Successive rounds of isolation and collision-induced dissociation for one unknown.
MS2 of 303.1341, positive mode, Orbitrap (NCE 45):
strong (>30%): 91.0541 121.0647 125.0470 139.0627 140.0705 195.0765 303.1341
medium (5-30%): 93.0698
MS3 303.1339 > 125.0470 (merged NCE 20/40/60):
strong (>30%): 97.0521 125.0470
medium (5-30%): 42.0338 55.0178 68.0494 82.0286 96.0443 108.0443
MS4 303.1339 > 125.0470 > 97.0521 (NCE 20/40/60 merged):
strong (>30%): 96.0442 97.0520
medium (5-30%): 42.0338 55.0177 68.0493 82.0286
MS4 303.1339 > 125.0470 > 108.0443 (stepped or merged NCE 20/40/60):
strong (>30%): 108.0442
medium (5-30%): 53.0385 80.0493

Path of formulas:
C16H19N2O4+ -(C10H12NO2)-> C6H7NO2+ -(CO)-> C5H7NO+
C16H19N2O4+ -(C10H12NO2)-> C6H7NO2+ -(HO)-> C6H6NO+
Precursor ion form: [M+H]+
Molecular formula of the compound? C16H18N2O4
Enter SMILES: COc1ccccc1CNC(=O)c1cc(=O)c(OC)cn1C
